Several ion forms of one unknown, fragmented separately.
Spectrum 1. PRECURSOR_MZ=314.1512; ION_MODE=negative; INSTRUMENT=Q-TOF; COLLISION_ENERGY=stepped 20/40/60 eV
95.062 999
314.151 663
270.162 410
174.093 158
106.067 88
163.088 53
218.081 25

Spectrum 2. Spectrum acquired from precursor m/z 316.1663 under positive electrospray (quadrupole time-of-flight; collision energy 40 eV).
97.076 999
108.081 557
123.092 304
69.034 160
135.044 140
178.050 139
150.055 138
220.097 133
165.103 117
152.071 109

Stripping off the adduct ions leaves 315.1585 from 314.1512 as [M-H]-, 315.1590 from 316.1663 as [M+H]+.
Elemental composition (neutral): C17H21N3O3. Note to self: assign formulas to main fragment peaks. from the [M-H]- precursor, 270.162 C16H20N3O-; 174.093 C11H12NO-; 163.088 C9H11N2O-; 106.067 C7H8N-; 95.062 C5H7N2-. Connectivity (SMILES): Cc1cc(C)n(C(C)CC(=O)Nc2ccc(C(=O)O)c(C)c2)n1.
